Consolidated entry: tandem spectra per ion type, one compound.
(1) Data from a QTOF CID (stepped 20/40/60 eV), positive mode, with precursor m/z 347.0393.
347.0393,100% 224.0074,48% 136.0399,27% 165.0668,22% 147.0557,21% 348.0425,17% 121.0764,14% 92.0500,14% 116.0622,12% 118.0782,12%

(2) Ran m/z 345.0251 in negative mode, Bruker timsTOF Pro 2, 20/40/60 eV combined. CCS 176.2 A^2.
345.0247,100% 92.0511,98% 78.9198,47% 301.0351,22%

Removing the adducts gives 346.0320 from 347.0393 as [M+H]+, 346.0324 from 345.0251 as [M-H]-.
1. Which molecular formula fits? C16H15BrN2O2
2. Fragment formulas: from the [M+H]+ precursor, 224.0074 C10H11BrN+; 165.0668 C8H9N2O2+; 147.0557 C8H7N2O+; 136.0399 C7H6NO2+; 121.0764 C7H9N2+
3. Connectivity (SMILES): O=C(O)c1cccnc1CN1CCc2cc(Br)ccc2C1
